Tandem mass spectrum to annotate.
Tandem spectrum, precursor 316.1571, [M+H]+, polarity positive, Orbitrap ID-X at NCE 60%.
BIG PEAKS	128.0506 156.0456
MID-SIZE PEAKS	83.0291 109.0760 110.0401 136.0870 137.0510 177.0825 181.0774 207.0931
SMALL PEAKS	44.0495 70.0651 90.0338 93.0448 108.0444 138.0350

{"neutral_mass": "315.1495", "fragments": "207.0931 C11H12FN2O+; 181.0774 C9H10FN2O+; 137.0510 C7H6FN2+; 136.0870 C7H10N3+; 110.0401 C6H5FN+", "formula": "C16H18FN5O", "groups": "amide, aniline nitrogen, pyridine, piperazine, pyrimidine, aryl fluoride", "smiles": "Cc1cnc(C(=O)N2CCN(c3ncncc3C)CC2)c(F)c1"}
